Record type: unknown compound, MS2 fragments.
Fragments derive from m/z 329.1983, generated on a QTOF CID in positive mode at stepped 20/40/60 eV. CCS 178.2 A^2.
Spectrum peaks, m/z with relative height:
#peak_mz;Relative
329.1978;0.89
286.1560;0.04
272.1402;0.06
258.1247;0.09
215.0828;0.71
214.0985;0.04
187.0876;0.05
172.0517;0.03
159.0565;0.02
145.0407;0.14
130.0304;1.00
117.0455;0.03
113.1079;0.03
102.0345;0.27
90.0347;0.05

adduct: [M+H]+
neutral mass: 328.1899
precursor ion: C18H25N4O2+
formula: C18H24N4O2
smiles: CCCn1nc(C(=O)N2CCN(C)CC2C)c2ccccc2c1=O
